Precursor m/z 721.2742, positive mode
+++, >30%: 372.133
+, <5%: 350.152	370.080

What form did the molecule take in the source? [2M+Na]+. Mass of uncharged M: 349.1426. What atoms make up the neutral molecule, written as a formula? C20H19N3O3. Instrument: Bruker timsTOF Pro 2. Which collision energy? 40 eV. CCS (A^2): 250.6.
